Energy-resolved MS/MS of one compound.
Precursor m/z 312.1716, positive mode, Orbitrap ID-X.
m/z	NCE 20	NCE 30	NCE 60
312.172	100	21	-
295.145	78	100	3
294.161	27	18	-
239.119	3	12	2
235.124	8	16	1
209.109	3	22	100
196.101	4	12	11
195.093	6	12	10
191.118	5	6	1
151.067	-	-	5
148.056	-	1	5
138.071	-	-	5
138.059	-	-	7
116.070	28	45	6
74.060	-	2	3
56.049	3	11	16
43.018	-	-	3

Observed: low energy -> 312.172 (C15H23FN3O3+) base peak; high energy -> 209.109 (C11H14FN2O+) base peak.
Adduct	[M+H]+
Formula	C15H22FN3O3
Smiles	CC(=O)N(CC(O)CN)c1ccc(N2CCOCC2)c(F)c1
Name	BL6BV7F8EG
